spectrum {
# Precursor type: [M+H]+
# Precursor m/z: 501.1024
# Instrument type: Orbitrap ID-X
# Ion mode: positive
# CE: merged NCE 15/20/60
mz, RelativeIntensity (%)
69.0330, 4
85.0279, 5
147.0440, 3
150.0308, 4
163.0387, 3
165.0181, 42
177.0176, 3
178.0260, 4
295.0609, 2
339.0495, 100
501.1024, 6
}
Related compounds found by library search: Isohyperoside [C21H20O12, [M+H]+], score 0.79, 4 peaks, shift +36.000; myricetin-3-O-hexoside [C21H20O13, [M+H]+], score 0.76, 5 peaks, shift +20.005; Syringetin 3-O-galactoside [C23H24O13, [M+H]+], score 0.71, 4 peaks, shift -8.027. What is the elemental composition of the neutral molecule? C24H20O12. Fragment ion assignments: 339.0495 C18H11O7+; 165.0181 C8H5O4+; 85.0279 C4H5O2+. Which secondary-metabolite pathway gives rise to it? Shikimates and Phenylpropanoids; Coumarins; Simple coumarins. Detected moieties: phenol, alcohol, glycoside, benzene ring. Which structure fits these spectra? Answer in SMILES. O=c1ccc2ccc(Oc3cc4cc(O)c(OC5OC(CO)C(O)C(O)C5O)cc4oc3=O)cc2o1. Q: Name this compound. demethyldaphnoretin-7-O-glucoside.
